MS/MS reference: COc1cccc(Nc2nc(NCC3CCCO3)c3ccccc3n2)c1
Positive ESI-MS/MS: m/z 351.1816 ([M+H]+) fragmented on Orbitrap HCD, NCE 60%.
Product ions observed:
m/z 267.1247 intensiteit 999 (C15H15N4O+)
m/z 67.0542 intensiteit 507 (C5H7+)
m/z 85.0648 intensiteit 450 (C5H9O+)
m/z 224.1062 intensiteit 316
m/z 43.0179 intensiteit 307 (C2H3O+)
m/z 207.0795 intensiteit 265
m/z 57.0699 intensiteit 252 (C4H9+)
m/z 250.0980 intensiteit 247 (C15H12N3O+)
m/z 252.1014 intensiteit 222
m/z 235.0746 intensiteit 216
m/z 279.1248 intensiteit 167 (C16H15N4O+)
m/z 124.0758 intensiteit 153 (C7H10NO+)
m/z 251.0929 intensiteit 125 (C14H11N4O+)
m/z 223.0984 intensiteit 108 (C13H11N4+)
m/z 265.1091 intensiteit 84 (C15H13N4O+)
m/z 351.1820 intensiteit 82 (C20H23N4O2+)
m/z 149.0712 intensiteit 70
m/z 293.1405 intensiteit 69 (C17H17N4O+)
m/z 145.0637 intensiteit 51
m/z 55.0543 intensiteit 50 (C4H7+)
